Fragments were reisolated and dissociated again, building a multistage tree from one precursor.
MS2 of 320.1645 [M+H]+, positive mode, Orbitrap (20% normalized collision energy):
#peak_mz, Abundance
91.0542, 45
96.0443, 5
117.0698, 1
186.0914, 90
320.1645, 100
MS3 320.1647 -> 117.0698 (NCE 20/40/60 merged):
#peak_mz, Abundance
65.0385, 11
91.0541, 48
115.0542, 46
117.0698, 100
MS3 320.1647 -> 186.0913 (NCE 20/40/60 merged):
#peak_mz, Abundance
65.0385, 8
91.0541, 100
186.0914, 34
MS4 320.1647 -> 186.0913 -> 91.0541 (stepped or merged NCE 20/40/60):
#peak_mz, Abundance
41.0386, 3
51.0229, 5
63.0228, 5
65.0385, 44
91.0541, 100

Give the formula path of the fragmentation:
C21H22NO2+ -(C12H13NO2)-> C9H9+
C21H22NO2+ -(C9H10O)-> C12H12NO+ -(C5H5NO)-> C7H7+
Elemental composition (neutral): C21H21NO2
Resolved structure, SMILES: COc1cccc(C2CC3C(=O)C=CC2N3Cc2ccccc2)c1
